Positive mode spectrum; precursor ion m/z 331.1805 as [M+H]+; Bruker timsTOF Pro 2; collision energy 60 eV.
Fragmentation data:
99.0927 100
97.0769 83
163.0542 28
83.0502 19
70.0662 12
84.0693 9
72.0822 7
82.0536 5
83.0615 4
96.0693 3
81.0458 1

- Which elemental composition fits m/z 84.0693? C4H8N2+
- What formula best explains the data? C14H26N4O3S
- What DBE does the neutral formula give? 4
- Groups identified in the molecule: amide; tertiary amine; sulfonamide; piperazine
- In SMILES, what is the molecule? CC1CC1C(=O)N1CCN(S(=O)(=O)N2CCN(C)CC2)CC1
